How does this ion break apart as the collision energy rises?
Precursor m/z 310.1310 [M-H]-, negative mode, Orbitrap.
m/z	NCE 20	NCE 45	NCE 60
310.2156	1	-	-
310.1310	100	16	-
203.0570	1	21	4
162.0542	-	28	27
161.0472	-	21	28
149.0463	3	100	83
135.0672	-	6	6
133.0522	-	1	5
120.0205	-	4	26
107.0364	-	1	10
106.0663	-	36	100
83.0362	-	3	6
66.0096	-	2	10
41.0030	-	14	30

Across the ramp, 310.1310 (C16H16N5O2-) is the base peak at the low end and 106.0663 (C7H8N-) at the high end.
1. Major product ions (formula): 203.0570 C9H7N4O2-; 162.0542 C7H6N4O-; 161.0472 C7H5N4O-; 149.0463 C6H5N4O-; 120.0205 C5H2N3O-; 107.0364 C4H3N4-; 106.0663 C7H8N-; 41.0030 C2HO-
2. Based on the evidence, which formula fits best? C16H17N5O2
3. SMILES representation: Cc1ccc(NC(=O)CCc2c(C)nc3nc[nH]n3c2=O)cc1
